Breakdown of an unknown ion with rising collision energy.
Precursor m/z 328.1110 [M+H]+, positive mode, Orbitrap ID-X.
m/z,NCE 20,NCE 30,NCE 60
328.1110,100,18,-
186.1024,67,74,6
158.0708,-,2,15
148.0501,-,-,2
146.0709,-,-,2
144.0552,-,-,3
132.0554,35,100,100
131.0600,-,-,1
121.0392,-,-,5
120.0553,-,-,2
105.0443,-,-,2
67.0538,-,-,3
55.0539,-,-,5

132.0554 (C7H6N3+) becomes the base peak at high energy, while 328.1110 (C17H18N3O2S+) holds that role at low energy.
Assign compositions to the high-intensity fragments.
186.1024 C11H12N3+; 158.0708 C9H8N3+; 132.0554 C7H6N3+
Formula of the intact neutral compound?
C17H17N3O2S
Exam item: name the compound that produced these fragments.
6-[4-(Benzenesulfonyl)piperidin-1-yl]pyridine-2-carbonitrile
Canonical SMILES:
N#Cc1cccc(N2CCC(S(=O)(=O)c3ccccc3)CC2)n1
